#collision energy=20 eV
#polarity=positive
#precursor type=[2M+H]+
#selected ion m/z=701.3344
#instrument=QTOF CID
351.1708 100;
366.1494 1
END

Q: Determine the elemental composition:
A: C21H22N2O3
Q: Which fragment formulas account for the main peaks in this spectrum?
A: 351.1708 C21H23N2O3+
